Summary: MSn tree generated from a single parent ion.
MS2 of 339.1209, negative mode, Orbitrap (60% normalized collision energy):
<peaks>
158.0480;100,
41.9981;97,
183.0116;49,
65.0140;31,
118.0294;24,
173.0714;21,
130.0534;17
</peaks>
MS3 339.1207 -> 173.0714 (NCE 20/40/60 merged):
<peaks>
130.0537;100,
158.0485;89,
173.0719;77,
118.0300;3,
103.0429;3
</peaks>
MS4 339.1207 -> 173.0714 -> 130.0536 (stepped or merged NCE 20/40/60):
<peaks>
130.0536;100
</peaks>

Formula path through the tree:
C16H15N6O3- -(C6H6N4O2)-> C10H9N2O- -(C2H3O)-> C8H6N2-
State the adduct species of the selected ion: [M-H]-
Assigned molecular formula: C16H16N6O3
Putative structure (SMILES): c1c(-c2cccc(OC)c2)n[nH]c1C(=O)Nc1cnn(CC(N)=O)c1
